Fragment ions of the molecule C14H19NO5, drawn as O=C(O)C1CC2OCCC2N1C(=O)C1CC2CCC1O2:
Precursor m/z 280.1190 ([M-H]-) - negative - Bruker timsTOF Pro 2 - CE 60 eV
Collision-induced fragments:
> 30 %	156.067 [C7H10NO3-]
5–30 %	80.050 [C5H6N-] 84.046 [C4H6NO-] 108.046 [C6H6NO-] 110.061 [C6H8NO-] 116.051 [C8H6N-] 130.065 [C9H8N-] 132.082 [C9H10N-] 142.067 [C10H8N-] 168.082 [C12H10N-] 188.109 [C12H14NO-]
≤ 5 %	81.034 [C5H5O-] 93.035 [C6H5O-] 123.044 [C7H7O2-] 170.060 [C11H8NO-] 170.095
